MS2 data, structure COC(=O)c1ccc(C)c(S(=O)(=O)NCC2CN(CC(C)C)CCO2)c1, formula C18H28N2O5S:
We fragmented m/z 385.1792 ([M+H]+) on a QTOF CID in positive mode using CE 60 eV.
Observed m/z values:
'89.0398' '32' C7H5+;
'91.0555' '35' C7H7+;
'100.0766' '100' C5H10NO+;
'117.0347' '49' C8H5O+;
'119.0500' '29' C8H7O+;
'121.0659' '97' C8H9O+;
'134.0373' '20' C8H6O2+;
'149.0609' '94' C9H9O2+
